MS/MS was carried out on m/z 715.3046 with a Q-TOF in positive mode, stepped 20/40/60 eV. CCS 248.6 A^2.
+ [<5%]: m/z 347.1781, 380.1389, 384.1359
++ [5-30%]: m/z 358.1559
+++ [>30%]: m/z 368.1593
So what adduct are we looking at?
[2M+H]+
Which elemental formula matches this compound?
C19H20FN3O3
Peak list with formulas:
358.1559 C19H21FN3O3+
